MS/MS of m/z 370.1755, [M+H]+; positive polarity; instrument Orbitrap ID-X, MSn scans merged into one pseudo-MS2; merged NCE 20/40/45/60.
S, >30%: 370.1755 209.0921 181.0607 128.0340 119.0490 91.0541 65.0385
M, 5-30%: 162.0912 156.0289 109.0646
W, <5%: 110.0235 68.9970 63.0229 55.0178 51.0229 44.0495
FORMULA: C20H23N3O4
PRECURSOR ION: C20H24N3O4+
FRAGMENTS: 209.0921 C10H13N2O3+; 181.0607 C8H9N2O3+; 162.0912 C10H12NO+; 119.0490 C8H7O+; 91.0541 C7H7+; 55.0178 C3H3O+
GROUPS: amide, lactam, benzene ring, pyridine
SMILES: CCOc1cn2c(cc1=O)C(=O)N(CCNC(=O)c1ccccc1C)CC2
